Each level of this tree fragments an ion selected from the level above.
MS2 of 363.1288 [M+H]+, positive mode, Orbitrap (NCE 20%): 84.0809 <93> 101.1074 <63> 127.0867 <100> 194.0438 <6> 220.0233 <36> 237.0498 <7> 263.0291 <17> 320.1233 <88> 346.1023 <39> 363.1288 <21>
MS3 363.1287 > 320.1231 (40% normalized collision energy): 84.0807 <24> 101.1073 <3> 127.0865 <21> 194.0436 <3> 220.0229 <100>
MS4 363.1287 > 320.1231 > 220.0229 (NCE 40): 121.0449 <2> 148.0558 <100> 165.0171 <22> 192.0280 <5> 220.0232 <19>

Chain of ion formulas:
C17H20FN4O2S+ -(CHNO)-> C16H19FN3OS+ -(C5H12N2)-> C11H7FNOS+
What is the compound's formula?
C17H19FN4O2S
Structure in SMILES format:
NC(=O)Nc1cc(-c2cccc(F)c2)sc1C(=O)NC1CCCNC1
